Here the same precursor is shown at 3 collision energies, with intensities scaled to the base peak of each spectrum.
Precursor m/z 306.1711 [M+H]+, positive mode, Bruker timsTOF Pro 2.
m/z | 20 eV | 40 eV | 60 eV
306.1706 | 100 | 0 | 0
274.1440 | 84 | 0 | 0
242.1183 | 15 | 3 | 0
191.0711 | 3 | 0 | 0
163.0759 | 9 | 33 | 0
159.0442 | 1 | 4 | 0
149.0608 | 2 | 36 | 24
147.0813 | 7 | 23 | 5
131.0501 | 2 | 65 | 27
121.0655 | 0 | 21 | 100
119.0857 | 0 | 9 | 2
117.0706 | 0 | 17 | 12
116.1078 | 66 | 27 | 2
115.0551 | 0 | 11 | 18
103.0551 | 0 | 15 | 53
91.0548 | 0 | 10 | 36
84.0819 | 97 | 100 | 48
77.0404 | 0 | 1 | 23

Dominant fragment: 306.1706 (C17H24NO4+) at low energy, 121.0655 (C8H9O+) at high energy.
FORMULA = C17H23NO4
NAME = methyl 4-[3-(4-methoxypiperidin-1-yl)-3-oxopropyl]benzoate
SMILES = COC(=O)c1ccc(CCC(=O)N2CCC(OC)CC2)cc1
